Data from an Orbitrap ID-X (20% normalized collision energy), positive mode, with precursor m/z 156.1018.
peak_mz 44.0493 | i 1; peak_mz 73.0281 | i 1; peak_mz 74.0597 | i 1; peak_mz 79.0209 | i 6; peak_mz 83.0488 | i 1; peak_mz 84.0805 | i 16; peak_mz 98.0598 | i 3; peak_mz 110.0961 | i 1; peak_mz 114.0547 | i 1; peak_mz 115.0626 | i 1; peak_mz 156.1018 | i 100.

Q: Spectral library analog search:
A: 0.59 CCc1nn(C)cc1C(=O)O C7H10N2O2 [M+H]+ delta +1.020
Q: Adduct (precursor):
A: [M+H]+
Q: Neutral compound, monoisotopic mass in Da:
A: 155.0946
Q: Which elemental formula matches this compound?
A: C8H13NO2
Q: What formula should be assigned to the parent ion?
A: C8H14NO2+
Q: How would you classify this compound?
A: Morpholines
Q: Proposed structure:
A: CN1C2CC(O)CC1C1OC12
Q: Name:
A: Scopine
